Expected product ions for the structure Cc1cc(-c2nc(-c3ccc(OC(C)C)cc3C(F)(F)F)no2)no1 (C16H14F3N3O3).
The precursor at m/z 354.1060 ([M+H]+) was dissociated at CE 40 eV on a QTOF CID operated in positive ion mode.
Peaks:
110.024	999
163.031	72
201.027	49
218.053	57
229.023	43
238.059	71
246.048	30
274.043	33
Ion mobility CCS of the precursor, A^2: 178.2
